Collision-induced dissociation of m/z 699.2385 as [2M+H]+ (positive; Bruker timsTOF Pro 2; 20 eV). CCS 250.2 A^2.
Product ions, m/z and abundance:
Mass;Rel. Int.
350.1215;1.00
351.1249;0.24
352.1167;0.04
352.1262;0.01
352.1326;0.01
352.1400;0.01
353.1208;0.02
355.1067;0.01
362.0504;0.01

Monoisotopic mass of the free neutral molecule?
349.1148
Write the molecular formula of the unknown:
C18H20FNO3S
Give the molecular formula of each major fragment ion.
350.1215 C18H21FNO3S+
